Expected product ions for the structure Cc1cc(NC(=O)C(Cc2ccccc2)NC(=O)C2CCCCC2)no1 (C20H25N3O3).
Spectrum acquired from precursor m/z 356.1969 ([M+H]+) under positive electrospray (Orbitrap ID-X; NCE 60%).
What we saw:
55.0540 | 19 C4H7+
83.0851 | 46 C6H11+
99.0549 | 5 C4H7N2O+
103.0538 | 3 C8H7+
120.0804 | 100 C8H10N+
